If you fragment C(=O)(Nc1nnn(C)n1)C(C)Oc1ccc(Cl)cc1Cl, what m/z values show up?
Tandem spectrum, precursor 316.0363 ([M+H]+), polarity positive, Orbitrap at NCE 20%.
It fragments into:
55.0177	2	C3H3O+
100.0616	45	C2H6N5+
126.0772	41	C4H8N5+
136.0617	14	C5H6N5+
154.0722	89	C5H8N5O+
155.0271	8
155.0800	100	C5H9N5O+
188.9869	37	C8H7Cl2O+
298.0265	7	C11H10Cl2N5O+
316.0370	47	C11H12Cl2N5O2+
